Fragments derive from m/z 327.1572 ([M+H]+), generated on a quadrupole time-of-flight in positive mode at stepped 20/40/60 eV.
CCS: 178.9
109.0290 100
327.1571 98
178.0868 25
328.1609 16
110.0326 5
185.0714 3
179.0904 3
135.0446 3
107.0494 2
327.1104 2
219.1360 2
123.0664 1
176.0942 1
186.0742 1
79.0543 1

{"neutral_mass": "326.1491", "formula": "C16H18N6O2", "precursor_ion": "C16H19N6O2+", "smiles": "Cc1nc2cncc(N3CCN(C(=O)c4ccoc4C)CC3)n2n1"}
